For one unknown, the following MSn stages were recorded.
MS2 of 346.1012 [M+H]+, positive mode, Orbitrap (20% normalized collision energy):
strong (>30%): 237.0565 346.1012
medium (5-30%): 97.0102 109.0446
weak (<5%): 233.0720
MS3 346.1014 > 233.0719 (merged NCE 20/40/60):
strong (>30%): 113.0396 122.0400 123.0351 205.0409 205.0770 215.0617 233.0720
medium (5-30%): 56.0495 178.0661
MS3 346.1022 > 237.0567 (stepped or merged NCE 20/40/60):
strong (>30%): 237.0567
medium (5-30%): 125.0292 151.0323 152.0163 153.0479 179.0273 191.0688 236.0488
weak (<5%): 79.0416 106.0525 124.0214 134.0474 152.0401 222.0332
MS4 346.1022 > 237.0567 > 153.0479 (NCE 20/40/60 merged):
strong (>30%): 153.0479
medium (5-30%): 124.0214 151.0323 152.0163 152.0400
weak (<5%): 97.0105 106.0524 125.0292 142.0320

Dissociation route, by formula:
C17H17FN3O2S+ -(C7H6F)-> C10H11N3O2S+
Formula: C17H16FN3O2S
Smiles: C(Sc1c(C)cnc2c1c(=O)n(C)c(=O)n2C)c1ccccc1F
